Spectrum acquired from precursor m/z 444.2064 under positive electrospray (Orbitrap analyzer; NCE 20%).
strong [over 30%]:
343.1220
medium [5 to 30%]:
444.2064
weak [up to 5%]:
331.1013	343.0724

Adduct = [M+H]+
Formula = C22H29N5O3S
Fragments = 343.1220 C17H19N4O2S+
Smiles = COc1cccc(N2CCN(c3cc(SCC(=O)NCC4CCCO4)ncn3)CC2)c1
Name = 2-({6-[4-(3-METHOXYPHENYL)PIPERAZIN-1-YL]PYRIMIDIN-4-YL}SULFANYL)-N-[(OXOLAN-2-YL)METHYL]ACETAMIDE
